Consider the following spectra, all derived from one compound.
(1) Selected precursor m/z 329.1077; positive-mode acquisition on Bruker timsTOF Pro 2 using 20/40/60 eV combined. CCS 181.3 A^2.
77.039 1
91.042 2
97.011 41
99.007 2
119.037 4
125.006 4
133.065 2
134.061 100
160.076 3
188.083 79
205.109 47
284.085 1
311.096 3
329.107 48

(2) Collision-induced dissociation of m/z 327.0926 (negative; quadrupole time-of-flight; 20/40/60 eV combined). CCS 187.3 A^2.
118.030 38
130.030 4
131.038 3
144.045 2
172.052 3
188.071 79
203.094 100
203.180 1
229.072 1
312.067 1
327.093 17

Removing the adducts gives 328.1004 from 329.1077 as [M+H]+, 328.0999 from 327.0926 as [M-H]-.
- Molecular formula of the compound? C16H16N4O2S
- For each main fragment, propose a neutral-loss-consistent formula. from the [M-H]- precursor, 203.094 C10H11N4O-, 172.052 C9H6N3O-
- Putative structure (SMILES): COc1ccc(-c2nc(CNC(=O)Cc3cccs3)n[nH]2)cc1
